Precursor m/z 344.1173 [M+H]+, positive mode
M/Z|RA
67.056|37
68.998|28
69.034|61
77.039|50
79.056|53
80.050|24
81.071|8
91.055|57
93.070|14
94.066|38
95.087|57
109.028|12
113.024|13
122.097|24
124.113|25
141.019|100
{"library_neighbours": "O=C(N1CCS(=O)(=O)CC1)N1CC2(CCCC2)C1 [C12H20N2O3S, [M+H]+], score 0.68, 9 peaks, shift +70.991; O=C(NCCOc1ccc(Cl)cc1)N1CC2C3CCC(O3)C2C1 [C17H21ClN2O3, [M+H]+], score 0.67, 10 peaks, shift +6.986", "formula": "C15H21NO6S", "smiles": "C1N(S(=O)(=O)c2cc(C(=O)O)oc2C)CC1(COC)C1CCC1", "instrument": "Bruker timsTOF Pro 2", "collision_energy": "60 eV", "ccs": "178.3"}
